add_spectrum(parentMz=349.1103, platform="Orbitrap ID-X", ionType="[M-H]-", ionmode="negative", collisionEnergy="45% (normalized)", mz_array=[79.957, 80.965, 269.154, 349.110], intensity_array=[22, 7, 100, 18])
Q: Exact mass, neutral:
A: 350.1188
Q: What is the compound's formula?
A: C18H22O5S
Q: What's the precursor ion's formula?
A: C18H21O5S-
Q: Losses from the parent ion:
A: O3S (sulfur trioxide) to 269.154
Q: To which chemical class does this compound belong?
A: Sulfated steroids
Q: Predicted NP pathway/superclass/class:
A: Terpenoids / Steroids
Q: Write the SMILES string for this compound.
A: CC12CCC3c4ccc(OS(=O)(=O)O)cc4CCC3C1CCC2=O
Q: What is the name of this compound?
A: Estrone sulfate
Q: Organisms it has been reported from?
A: Homo sapiens
